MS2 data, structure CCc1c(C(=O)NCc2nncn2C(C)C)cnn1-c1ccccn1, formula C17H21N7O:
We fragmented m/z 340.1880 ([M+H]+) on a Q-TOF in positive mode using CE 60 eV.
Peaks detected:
peakList = {78.034: (100, "C5H4N+"), 79.042: (3, "C5H5N+"), 105.047: (12, "C6H5N2+"), 117.058: 9, 118.065: 6, 119.061: 7, 131.060: 16, 142.065: 5, 143.073: 13, 144.077: 13, 145.040: 4, 145.077: 68, 155.061: (21, "C10H7N2+"), 157.064: 19, 170.072: (7, "C10H8N3+"), 171.079: 7, 172.087: (24, "C10H10N3+"), 173.071: 6, 185.059: 6, 200.082: (20, "C11H10N3O+")}
Ion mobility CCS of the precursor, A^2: 188.4
